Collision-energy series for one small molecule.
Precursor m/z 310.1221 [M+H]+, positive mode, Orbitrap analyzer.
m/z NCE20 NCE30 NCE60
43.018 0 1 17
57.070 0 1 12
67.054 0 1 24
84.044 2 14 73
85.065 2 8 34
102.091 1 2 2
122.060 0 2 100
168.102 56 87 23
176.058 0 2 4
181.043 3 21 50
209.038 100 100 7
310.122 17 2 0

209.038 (C9H9N2O2S+) dominates at low energy and 122.060 (C7H8NO+) at high energy.
{"fragments": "209.038 C9H9N2O2S+; 181.043 C8H9N2OS+; 168.102 C9H14NO2+; 122.060 C7H8NO+; 85.065 C5H9O+; 84.044 C4H6NO+; 67.054 C5H7+; 57.070 C4H9+", "formula": "C14H19N3O3S", "smiles": "Cc1cnc2n(c1=O)C(CC(=O)NCC1CCCO1)CS2"}
